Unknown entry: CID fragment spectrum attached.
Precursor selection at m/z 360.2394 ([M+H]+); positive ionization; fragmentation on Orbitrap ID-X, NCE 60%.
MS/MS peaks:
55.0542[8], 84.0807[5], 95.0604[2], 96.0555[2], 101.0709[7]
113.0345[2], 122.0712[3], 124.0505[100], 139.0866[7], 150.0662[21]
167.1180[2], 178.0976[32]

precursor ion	C19H30N5O2+
formula	C19H29N5O2
rdbe	8
smiles	O=C1NCCCN1C1CCN(c2cncc(OC3CCCCC3)n2)CC1
